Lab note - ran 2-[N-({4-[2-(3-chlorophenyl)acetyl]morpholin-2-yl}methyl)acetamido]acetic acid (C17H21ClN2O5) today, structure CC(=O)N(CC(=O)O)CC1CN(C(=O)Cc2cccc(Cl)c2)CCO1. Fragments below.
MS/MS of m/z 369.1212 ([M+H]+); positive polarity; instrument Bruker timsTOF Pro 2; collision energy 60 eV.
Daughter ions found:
big peaks [>30%]: [125.016 [C7H6Cl+]]
mid-size peaks [5-30%]: [68.050 [C4H6N+], 74.060 [C3H8NO+], 82.065 [C5H8N+], 84.081 [C5H10N+], 86.060 [C4H8NO+], 89.039 [C7H5+], 100.076 [C5H10NO+], 114.056 [C5H8NO2+]]
small peaks [<5%]: [70.065 [C4H8N+], 80.050 [C5H6N+], 88.039 [C3H6NO2+], 88.076 [C4H10NO+], 98.060 [C5H8NO+], 99.000]
Collision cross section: 181.4
